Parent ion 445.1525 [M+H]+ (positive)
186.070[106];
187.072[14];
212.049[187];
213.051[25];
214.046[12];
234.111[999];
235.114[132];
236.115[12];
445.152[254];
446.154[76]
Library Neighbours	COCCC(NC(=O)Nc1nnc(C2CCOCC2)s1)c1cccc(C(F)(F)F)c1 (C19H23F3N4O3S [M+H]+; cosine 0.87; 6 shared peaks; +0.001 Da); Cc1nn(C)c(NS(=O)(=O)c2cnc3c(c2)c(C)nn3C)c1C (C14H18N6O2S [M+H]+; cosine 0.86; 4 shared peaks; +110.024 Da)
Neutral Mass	444.1443
Formula	C19H23F3N4O3S
Precursor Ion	C19H24F3N4O3S+
Fragments	234.111 C11H15F3NO+, 186.070 C7H12N3OS+
Smiles	C(CO)(CNC(=O)Nc1nnc(C2CCOCC2)s1)Cc1ccccc1C(F)(F)F
Instrument	Bruker timsTOF Pro 2
Collision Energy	20 eV
Ccs	205.3
